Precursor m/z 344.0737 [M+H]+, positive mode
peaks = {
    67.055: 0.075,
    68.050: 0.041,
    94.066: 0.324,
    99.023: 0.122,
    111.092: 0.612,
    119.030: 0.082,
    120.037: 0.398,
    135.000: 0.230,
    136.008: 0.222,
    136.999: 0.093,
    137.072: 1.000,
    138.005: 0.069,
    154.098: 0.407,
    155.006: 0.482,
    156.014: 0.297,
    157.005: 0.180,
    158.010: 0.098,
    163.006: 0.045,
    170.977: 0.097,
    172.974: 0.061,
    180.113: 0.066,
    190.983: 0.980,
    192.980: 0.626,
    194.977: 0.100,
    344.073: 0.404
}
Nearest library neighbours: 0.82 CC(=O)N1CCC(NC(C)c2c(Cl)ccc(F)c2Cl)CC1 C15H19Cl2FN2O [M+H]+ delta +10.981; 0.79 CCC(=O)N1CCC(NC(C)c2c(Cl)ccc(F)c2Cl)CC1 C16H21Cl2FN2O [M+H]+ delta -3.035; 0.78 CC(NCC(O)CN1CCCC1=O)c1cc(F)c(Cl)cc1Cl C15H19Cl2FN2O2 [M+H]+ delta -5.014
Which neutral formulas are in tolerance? C15H16Cl2FN3O (+2.9 ppm), C10H10FN7O6 (-3.6 ppm), C19H12F3NS (+6.3 ppm), C16H10F5NO2 (+9.5 ppm); 95 CHNOPSFCl formulas within 10 ppm
Candidate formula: C15H16Cl2FN3O
Identify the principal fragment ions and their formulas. 190.983 C8H6Cl2F+, 155.006 C8H5ClF+, 154.098 C7H12N3O+, 137.072 C7H9N2O+, 111.092 C6H11N2+
Which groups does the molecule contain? nitrile; urea; benzene ring; piperidine; aryl fluoride; aryl chloride
What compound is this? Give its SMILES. CC(NC(=O)N1CCC(C#N)CC1)c1cc(F)c(Cl)cc1Cl
Instrument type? Bruker timsTOF Pro 2
Energy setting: 20/40/60 eV combined
CCS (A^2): 178.2
